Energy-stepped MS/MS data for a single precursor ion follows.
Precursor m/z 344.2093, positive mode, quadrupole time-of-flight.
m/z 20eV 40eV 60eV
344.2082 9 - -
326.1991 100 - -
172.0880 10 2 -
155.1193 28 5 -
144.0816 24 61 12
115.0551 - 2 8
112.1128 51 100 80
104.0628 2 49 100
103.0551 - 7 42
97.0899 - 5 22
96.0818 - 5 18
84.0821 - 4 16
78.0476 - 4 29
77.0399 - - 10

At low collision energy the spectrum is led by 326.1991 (C18H24N5O+); at high energy, 104.0628 (C8H8+) takes over.
adduct: [M+H]+
fragments: 326.1991 C18H24N5O+, 172.0880 C10H10N3+, 155.1193 C8H15N2O+, 112.1128 C7H14N+, 104.0628 C8H8+, 103.0551 C8H7+, 97.0899 C6H11N+, 96.0818 C6H10N+
formula: C18H25N5O2
smiles: c1cc(C(C)NC(=O)N2CCCC2C(C)(C)O)ccc1-n1ccnn1
